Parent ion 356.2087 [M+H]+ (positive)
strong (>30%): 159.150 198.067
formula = C19H25N5O2
groups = alcohol; tertiary amine; urea; benzene ring; piperazine; pyrimidine
smiles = C1CN(CC(C)O)CC(C)N1C(=O)Nc1cnc(-c2ccccc2)nc1
name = 4-(2-hydroxypropyl)-2-methyl-N-(2-phenylpyrimidin-5-yl)piperazine-1-carboxamide
instrument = Bruker timsTOF Pro 2
collision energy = 20 eV
ccs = 195.6
